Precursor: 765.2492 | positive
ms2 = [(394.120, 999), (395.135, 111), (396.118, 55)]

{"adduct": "[2M+Na]+", "formula": "C19H21N3O3S", "instrument": "Bruker timsTOF Pro 2", "collision_energy": "60 eV", "ccs": "254.4"}
